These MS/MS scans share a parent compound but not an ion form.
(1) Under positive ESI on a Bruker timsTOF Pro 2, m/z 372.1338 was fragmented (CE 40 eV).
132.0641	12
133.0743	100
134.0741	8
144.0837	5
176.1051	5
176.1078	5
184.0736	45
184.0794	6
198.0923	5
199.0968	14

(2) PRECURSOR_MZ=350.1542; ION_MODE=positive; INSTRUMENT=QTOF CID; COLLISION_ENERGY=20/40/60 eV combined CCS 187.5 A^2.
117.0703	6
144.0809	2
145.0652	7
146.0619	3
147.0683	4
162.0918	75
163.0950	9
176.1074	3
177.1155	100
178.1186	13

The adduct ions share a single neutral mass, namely 349.1446 from 372.1338 as [M+Na]+, 349.1469 from 350.1542 as [M+H]+.
Which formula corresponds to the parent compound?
C17H23N3O3S
Top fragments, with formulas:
from the [M+Na]+ precursor, 199.0968 C11H14NNaO+; 184.0794 C9H14NOS+; 184.0736 C10H11NNaO+; 176.1078 C11H14NO+; 133.0743 C6H10N2Na+
Please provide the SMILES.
COc1ccc(C)c2c1N(S(=O)(=O)c1cn(C(C)C)cn1)CCC2
